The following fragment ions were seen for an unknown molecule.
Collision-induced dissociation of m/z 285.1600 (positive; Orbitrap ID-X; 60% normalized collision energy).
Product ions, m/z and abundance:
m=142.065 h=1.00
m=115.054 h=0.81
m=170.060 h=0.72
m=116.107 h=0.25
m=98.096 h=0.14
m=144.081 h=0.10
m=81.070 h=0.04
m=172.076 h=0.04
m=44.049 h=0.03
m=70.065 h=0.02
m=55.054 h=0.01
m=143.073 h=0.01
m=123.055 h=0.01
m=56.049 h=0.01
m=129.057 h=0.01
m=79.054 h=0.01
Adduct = [M+H]+
Neutral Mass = 284.1525
Formula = C17H20N2O2
Rdbe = 9
Smiles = Cc1c(C(=O)N2CCCCC2CO)cnc2ccccc12
